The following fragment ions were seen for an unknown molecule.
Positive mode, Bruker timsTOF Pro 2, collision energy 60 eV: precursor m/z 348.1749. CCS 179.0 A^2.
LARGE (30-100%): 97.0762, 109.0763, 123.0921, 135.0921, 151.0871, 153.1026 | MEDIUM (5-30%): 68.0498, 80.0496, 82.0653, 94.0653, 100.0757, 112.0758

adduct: [M+H]+
formula: C18H25N3O2S
rdbe: 8
smiles: Cc1cc(C)n(CC2CN(CCS(=O)c3ccccc3)CCO2)n1
name: 4-[2-(benzenesulfinyl)ethyl]-2-[(3,5-dimethyl-1H-pyrazol-1-yl)methyl]morpholine
